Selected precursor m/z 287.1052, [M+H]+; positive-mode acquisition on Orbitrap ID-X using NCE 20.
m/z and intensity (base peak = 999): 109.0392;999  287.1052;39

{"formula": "C13H11FN6O", "groups": "amide, benzene ring, pyrazole, aryl fluoride", "smiles": "Cn1cc(C(=O)Nc2n[nH]c(-c3ccccc3F)n2)cn1"}
